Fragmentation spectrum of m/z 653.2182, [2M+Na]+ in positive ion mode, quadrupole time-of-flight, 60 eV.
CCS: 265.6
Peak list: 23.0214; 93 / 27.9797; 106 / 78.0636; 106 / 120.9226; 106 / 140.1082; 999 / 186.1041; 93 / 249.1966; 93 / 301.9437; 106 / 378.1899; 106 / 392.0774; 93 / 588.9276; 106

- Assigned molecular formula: C17H18ClN3O
- Give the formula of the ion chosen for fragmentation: C34H36Cl2N6NaO2+
- Assign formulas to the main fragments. 140.1082 C8H14NO+
- Identify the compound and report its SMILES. O=C(c1cnn(-c2ccc(Cl)cc2)c1)N1CCC2(CCC2)C1
- Can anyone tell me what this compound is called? 6-[1-(4-chlorophenyl)-1H-pyrazole-4-carbonyl]-6-azaspiro[3.4]octane
